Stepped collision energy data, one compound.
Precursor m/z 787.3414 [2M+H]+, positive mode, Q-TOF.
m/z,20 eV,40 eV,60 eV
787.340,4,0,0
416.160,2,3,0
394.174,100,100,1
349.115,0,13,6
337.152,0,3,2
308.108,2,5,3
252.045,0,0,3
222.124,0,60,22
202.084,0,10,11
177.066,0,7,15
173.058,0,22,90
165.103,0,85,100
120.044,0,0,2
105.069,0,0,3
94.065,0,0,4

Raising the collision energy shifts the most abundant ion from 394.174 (C20H23F3N3O2+) to 165.103 (C9H13N2O+).
{"fragments": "394.174 C20H23F3N3O2+, 349.115 C18H16F3N2O2+, 222.124 C11H16N3O2+, 202.084 C10H11F3N+, 177.066 C9H9N2O2+, 165.103 C9H13N2O+", "formula": "C20H22F3N3O2", "smiles": "CCNC(=O)c1cccc(NC(=O)CNC(c2ccc(C)cc2)C(F)(F)F)c1"}
